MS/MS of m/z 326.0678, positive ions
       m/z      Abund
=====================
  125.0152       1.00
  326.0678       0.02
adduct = [M+H]+
formula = C15H11ClF3N3
fragments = 125.0152 C7H6Cl+
rdbe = 10
class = Organoheterocyclic compounds > Benzimidazoles
groups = benzene ring, imidazole, trifluoromethyl, aryl chloride
smiles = Nc1nc2cc(C(F)(F)F)ccc2n1Cc1ccc(Cl)cc1
instrument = Orbitrap ID-X
collision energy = NCE 30%
